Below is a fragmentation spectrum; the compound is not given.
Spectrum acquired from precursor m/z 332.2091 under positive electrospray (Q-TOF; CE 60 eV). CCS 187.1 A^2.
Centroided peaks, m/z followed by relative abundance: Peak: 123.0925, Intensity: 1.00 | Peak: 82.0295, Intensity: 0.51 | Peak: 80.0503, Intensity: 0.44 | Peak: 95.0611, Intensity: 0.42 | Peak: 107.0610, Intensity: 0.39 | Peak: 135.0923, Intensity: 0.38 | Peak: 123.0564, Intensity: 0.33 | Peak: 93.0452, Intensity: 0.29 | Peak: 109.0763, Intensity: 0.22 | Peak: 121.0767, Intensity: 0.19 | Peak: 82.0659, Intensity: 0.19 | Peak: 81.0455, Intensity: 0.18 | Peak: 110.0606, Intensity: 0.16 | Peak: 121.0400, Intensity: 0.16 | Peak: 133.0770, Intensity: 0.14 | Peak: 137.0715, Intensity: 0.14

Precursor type [M+H]+; M(neutral) = 332.2091 - 1.0073 = 331.2018 Da.
Exam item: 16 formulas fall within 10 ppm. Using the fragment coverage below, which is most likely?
C14H26FN5O3 -0.4 ppm, 94%
C15H30N3O3P -2.0 ppm, 94%
C17H25N5O2 +3.0 ppm, 100%
Most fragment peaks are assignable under C17H25N5O2, so it is kept (+3.0 ppm, RDBE 8).
Breaking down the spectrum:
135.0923 C8H11N2+, loss of C9H15N3O2
123.0925 C7H11N2+, loss of C10H15N3O2
107.0610 C6H7N2+, loss of C11H19N3O2
95.0611 C5H7N2+, loss of C12H19N3O2
80.0503 C5H6N+, loss of C12H20N4O2
Fragment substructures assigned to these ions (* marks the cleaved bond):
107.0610 *C(*)c1cnn(CC)c1
95.0611 *c1cnn(CC)c1
80.0503 *C1CCN(*)CC1
The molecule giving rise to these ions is CCn1cc(C2CCN(c3cc(OC)nc(COC)n3)CC2)cn1 (C17H25N5O2).
